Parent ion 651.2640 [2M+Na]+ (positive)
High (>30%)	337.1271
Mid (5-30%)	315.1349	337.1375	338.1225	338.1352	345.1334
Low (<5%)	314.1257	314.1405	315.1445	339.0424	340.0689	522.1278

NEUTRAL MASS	314.1379
FORMULA	C16H18N4O3
FRAGMENTS	337.1271 C16H18N4NaO3+
INSTRUMENT	Bruker timsTOF Pro 2
COLLISION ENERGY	20 eV
CCS	264.2
